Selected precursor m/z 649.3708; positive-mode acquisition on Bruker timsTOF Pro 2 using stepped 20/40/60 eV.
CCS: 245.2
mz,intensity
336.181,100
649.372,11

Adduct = [2M+Na]+
Neutral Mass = 313.1903
Formula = C17H23N5O
Precursor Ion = C34H46N10NaO2+
